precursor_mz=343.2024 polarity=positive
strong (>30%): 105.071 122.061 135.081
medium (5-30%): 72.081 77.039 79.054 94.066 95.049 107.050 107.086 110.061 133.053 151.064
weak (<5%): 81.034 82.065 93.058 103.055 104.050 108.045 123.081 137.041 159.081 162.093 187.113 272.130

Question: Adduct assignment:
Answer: [M+H]+
Question: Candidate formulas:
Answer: C14H32Cl2N4O (-0.6 ppm), C20H26N2O3 (+2.3 ppm), C16H32ClFO4 (-6.4 ppm), C13H23FN8O2 (+6.8 ppm), C20H29ClF2 (+7.4 ppm); 39 CHNOPSFCl formulas within 10 ppm
Question: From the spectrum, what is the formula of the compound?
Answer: C20H26N2O3
Question: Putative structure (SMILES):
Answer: Cc1cccc(OCC(=O)NCC(c2ccco2)N2CCCC2)c1C
Question: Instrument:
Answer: Bruker timsTOF Pro 2
Question: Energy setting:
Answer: 40 eV
Question: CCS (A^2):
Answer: 186.9
